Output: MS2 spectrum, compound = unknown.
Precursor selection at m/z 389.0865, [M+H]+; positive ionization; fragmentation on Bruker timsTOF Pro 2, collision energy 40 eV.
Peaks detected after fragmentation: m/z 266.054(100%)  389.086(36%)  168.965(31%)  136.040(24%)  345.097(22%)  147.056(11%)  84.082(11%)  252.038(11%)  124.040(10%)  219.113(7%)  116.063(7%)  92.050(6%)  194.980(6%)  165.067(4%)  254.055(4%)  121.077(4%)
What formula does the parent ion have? C19H22BrN2O2+
Neutral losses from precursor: CO2 (carbon dioxide) to 345.097
Based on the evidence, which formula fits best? C19H21BrN2O2
Q: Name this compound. 2-({2-[(3-bromophenyl)methyl]piperidin-1-yl}methyl)pyridine-3-carboxylic acid
Elucidated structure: O=C(O)c1cccnc1CN1CCCCC1Cc1cccc(Br)c1
